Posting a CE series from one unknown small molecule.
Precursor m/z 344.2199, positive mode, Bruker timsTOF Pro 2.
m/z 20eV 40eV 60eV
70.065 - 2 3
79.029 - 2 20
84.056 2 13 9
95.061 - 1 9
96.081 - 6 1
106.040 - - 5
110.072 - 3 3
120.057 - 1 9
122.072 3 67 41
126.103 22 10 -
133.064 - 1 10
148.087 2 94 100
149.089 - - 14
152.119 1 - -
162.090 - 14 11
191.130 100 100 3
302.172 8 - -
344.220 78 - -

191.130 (C10H15N4+) dominates at low energy and 148.087 (C8H10N3+) at high energy.
Question: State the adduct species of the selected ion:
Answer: [M+H]+
Question: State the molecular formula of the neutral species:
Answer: C17H25N7O
Question: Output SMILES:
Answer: CC(C(=O)Nc1ccnn1C(C)C)N1CCN(c2cnccn2)CC1
